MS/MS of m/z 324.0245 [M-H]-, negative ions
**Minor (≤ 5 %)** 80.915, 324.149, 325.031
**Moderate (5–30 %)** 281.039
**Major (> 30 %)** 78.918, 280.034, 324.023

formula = C14H16BrNO3
fragments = 280.034 C13H15BrNO-; 78.918 Br-
diagnostic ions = 78.918 = bromide
smiles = Cc1c(Br)cccc1C(=O)N1CCCC(C(=O)O)C1
instrument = Bruker timsTOF Pro 2
collision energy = stepped 20/40/60 eV
ccs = 178.3
